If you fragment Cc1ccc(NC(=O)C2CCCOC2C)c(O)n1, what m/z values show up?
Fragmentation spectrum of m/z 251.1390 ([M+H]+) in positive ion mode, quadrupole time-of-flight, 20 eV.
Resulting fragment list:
strong (>30%): 125.0715 [C6H9N2O+]
medium (5-30%): 99.0810 [C6H11O+] 127.0756 [C7H11O2+] 233.1293 [C13H17N2O2+] 251.1401 [C13H19N2O3+]
